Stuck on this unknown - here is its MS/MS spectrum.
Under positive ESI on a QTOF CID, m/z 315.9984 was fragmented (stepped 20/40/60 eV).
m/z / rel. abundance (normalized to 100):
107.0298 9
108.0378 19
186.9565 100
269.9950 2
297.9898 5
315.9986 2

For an [M+H]+ ion, the uncharged species has mass 315.9984 - 1.0073 = 314.9911 Da.
Allowing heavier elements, C12H11BrFNO3 fits at +1.6 ppm (RDBE 7).
Assign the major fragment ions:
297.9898 C12H10BrFNO2+, loss of water (H2O)
186.9565 C7H5BrF+, loss of C5H7NO3
108.0378 C7H5F+, loss of C5H7BrNO3
107.0298 C7H4F+, loss of C5H8BrNO3
Fragment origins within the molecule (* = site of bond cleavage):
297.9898 *C(=O)C1CC1C(=O)NCc1ccc(Br)c(F)c1
186.9565 *Cc1ccc(Br)c(F)c1
108.0378 *Cc1ccc(*)c(F)c1
107.0298 *Cc1ccc(*)c(F)c1
Annotation: O=C(O)C1CC1C(=O)NCc1ccc(Br)c(F)c1, C12H11BrFNO3
